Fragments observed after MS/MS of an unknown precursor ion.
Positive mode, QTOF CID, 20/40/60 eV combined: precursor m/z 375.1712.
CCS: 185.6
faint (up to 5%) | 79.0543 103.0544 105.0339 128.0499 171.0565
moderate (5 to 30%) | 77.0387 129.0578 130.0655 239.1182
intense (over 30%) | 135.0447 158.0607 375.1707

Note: [M+H]+ assumed; M = 375.1712 - 1.0073 = 374.1639 Da.
90 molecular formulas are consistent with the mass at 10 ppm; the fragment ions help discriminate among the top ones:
C16H22N8OS +0.5 ppm, 100%
C20H23FN2O4 -0.7 ppm, 100%
C23H22N2O3 +2.4 ppm, 100%
Tie-break: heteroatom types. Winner C23H22N2O3 (+2.4 ppm, RDBE 14); runner-up C16H22N8OS needs more element kinds.
Consistent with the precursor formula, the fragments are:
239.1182 C15H15N2O+, loss of C8H8O2
158.0607 C10H8NO+, loss of C13H15NO2
135.0447 C8H7O2+, loss of C15H16N2O; methylenedioxybenzyl or methoxybenzoyl
130.0655 C9H8N+, loss of C14H15NO3
129.0578 C9H7N+, loss of C14H16NO3
79.0543 C6H7+, loss of C17H16N2O3
77.0387 C6H5+, loss of C17H18N2O3; phenyl
Substructure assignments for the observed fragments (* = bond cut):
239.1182 *N(C(=O)c1cccc2ncccc12)C1CCCC1
158.0607 *C(=O)c1cccc2ncccc12
135.0447 *Cc1ccc2c(c1)OCO2
130.0655 *c1cccc2ncccc12
The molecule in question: N-[(1,3-dioxaindan-5-yl)methyl]-N-cyclopentylquinoline-5-carboxamide (C23H22N2O3), SMILES O=C(c1cccc2ncccc12)N(Cc1ccc2c(c1)OCO2)C1CCCC1.
